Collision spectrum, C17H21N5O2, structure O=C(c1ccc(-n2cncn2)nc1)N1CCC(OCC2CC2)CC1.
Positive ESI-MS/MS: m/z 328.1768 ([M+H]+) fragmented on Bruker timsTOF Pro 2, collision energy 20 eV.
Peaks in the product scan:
{173.046 (int. 34) (C8H5N4O+) / 256.120 (int. 43) (C13H14N5O+) / 274.131 (int. 84) (C13H16N5O2+) / 275.129 (int. 3) / 328.178 (int. 100) (C17H22N5O2+)}
